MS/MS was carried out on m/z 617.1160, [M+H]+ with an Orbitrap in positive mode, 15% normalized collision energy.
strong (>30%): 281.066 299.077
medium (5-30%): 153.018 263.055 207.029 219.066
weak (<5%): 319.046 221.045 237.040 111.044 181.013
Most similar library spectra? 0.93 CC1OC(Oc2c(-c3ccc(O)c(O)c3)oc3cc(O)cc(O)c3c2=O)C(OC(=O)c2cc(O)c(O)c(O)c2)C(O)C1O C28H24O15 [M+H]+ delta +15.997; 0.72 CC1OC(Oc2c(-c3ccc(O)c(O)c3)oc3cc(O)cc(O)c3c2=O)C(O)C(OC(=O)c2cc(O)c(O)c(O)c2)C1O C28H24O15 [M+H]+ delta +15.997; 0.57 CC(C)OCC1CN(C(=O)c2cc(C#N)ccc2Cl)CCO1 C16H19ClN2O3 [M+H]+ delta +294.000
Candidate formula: C28H24O16
Which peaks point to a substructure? 153.018 = flavonoid A-ring RDA ion (1,3A+)
Substructures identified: ester; phenol; alcohol; glycoside; benzene ring
SMILES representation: O=c1c(OC2OC(C)C(O)C(O)C2OC(=O)c2cc(O)c(O)c(O)c2)c(-c2cc(O)c(O)c(O)c2)oc2cc(O)cc(O)c12
What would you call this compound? Gallomyricitrin
